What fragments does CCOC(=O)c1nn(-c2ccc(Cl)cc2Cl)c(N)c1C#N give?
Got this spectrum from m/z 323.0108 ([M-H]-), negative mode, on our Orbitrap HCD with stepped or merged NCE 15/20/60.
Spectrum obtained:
287.033 999 = C13H8ClN4O2-
214.005 480
215.012 164 = C10H4ClN4-
323.010 162 = C13H9Cl2N4O2-
178.029 127
90.010 39 = C4N3-
188.002 28 = C9H3ClN3-
